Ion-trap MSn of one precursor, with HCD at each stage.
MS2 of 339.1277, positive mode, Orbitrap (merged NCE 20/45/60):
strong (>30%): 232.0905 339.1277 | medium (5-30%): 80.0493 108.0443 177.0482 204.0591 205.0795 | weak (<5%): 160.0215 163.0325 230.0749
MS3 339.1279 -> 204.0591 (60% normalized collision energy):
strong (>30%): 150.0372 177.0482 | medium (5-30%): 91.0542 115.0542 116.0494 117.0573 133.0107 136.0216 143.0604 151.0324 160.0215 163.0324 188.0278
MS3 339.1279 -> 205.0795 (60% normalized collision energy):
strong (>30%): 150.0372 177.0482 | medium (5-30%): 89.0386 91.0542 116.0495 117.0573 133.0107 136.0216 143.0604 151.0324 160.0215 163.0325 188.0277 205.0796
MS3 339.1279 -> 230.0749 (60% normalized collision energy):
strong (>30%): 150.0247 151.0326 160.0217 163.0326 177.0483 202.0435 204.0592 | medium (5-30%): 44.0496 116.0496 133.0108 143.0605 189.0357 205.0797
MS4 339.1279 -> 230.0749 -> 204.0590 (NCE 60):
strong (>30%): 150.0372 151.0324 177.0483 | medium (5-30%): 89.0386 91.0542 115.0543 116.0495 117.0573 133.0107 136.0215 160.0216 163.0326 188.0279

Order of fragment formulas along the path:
C18H19N4OS+ -(C8H9NO)-> C10H10N3S+
C18H19N4OS+ -(C6H7NO)-> C12H12N3S+ -(C2H2)-> C10H10N3S+
1. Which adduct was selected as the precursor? [M+H]+
2. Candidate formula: C18H18N4OS
3. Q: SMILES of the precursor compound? c1cnc2c(c1)CN(c1ncnc3sc4c(c13)CCCC4)CCO2
